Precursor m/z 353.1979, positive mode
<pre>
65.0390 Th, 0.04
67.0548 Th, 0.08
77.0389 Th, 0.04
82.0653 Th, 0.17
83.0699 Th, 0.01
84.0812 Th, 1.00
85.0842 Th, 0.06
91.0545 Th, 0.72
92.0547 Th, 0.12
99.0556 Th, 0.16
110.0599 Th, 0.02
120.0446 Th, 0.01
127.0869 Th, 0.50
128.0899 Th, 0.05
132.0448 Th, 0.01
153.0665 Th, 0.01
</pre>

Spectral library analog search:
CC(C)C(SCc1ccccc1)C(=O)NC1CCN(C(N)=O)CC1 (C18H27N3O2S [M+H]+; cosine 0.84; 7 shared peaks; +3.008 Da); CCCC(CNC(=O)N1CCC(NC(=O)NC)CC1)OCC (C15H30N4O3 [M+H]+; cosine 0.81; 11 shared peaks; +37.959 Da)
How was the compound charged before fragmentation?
[M+H]+
Molecule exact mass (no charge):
352.1899
Formulas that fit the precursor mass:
C20H24N4O2 (+2.0 ppm), C20H32OS2 (+3.3 ppm), C16H32O6S (-3.8 ppm); 40 CHNOPSFCl formulas within 10 ppm
Elemental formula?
C20H24N4O2
Annotated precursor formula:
C20H25N4O2+
What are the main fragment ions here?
127.0869 C6H11N2O+, 99.0556 C4H7N2O+, 91.0545 C7H7+, 84.0812 C5H10N+, 82.0653 C5H8N+
What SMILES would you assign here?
O=C(NCc1ccccc1)NC1CCN(C(=O)Nc2ccccc2)CC1
MS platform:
Bruker timsTOF Pro 2
Collision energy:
60 eV
CCS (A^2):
185.2
